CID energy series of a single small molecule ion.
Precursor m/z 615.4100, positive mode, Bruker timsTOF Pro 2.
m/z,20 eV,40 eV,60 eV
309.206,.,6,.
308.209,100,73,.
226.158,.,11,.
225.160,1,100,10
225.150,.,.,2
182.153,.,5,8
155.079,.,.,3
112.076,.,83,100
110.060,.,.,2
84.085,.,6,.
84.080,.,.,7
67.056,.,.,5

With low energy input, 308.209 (C15H26N5O2+) is the prominent product ion; with high energy input, 112.076 (C6H10NO+) is.
1. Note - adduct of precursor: [2M+H]+
2. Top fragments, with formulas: 308.209 C15H26N5O2+; 225.160 C12H21N2O2+; 112.076 C6H10NO+
3. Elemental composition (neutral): C15H25N5O2
4. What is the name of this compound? N4-(3-methylbutan-2-yl)-N1-(1H-pyrazol-4-yl)piperidine-1,4-dicarboxamide
5. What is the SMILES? CC(C)C(C)NC(=O)C1CCN(C(=O)Nc2cn[nH]c2)CC1
